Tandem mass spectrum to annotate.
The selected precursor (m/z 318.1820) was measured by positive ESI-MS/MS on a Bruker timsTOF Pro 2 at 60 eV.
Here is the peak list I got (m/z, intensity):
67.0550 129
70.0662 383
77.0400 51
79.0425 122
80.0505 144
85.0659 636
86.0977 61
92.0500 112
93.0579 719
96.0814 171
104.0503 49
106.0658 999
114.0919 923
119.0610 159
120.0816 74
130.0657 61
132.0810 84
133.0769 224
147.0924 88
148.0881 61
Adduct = [M+H]+
Formula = C17H23N3O3
Smiles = O=C1C(O)CCCCN1CC(=O)N(Cc1ccncc1)C1CC1
